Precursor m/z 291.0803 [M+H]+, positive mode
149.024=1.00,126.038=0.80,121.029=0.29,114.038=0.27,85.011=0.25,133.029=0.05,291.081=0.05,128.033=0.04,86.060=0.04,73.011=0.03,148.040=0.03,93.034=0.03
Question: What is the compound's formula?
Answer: C14H14N2O3S
Question: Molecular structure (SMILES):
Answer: Cc1nc(C)c(CNC(=O)c2cccc(C(=O)O)c2)s1
Question: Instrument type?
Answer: Bruker timsTOF Pro 2
Question: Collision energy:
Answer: 40 eV
Question: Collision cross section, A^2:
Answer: 172.9
